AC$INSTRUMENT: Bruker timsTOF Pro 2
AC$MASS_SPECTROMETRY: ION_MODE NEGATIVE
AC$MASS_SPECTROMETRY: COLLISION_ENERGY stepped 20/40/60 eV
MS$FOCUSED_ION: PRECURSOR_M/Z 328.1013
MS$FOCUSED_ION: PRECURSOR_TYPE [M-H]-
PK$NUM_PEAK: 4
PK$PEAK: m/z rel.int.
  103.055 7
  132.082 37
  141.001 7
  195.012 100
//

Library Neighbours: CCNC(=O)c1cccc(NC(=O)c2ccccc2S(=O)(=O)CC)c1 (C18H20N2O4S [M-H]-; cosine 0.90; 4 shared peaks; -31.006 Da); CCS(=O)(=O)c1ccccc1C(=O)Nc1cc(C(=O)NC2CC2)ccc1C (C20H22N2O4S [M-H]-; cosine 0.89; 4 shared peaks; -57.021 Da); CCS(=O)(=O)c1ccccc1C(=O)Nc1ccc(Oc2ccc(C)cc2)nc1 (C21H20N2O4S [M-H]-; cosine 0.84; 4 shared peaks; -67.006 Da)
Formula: C18H19NO3S
Fragments: 195.012 C9H7O3S-, 141.001 C6H5O2S-, 132.082 C9H10N-, 103.055 C8H7-
Smiles: CCS(=O)(=O)c1ccccc1C(=O)Nc1ccc2c(c1)CCC2
